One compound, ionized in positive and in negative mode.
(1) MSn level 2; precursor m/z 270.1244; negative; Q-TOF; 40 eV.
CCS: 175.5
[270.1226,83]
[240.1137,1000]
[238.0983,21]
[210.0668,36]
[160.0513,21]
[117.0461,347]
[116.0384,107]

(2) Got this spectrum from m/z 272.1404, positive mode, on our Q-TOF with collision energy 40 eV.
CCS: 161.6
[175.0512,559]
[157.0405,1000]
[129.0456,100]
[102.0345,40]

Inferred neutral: 271.1317 from 270.1244 as [M-H]-, 271.1331 from 272.1404 as [M+H]+
What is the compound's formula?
C15H17N3O2
For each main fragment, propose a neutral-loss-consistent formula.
from the [M+H]+ precursor, 175.0512 C9H7N2O2+, 157.0405 C9H5N2O+, 129.0456 C8H5N2+, 102.0345 C7H4N+
Structural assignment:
O=C(c1cccc2[nH]c(CO)nc12)N1CC2CCC1C2
